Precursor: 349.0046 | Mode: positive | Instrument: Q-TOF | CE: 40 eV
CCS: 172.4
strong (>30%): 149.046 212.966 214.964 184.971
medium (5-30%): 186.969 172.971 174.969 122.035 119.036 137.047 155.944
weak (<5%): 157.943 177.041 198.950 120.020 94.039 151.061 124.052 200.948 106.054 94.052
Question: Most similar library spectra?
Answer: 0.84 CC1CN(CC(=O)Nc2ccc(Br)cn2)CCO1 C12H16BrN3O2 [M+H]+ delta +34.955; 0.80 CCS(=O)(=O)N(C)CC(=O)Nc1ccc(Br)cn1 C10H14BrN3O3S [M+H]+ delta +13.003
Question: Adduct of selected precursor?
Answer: [M+H]+
Question: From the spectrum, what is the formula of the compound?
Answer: C12H9BrN6O2
Question: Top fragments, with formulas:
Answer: 212.966 C7H6BrN2O+; 184.971 C6H6BrN2+; 172.971 C5H6BrN2+; 155.944 C5H3BrN+; 149.046 C6H5N4O+; 137.047 C5H5N4O+; 119.036 C5H3N4+
Question: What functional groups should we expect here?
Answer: amide, pyridine, pyrazole, pyrimidine, aryl bromide
Question: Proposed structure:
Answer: O=C(Cn1[nH]cc2c(=O)ncnc1-2)Nc1ccc(Br)cn1
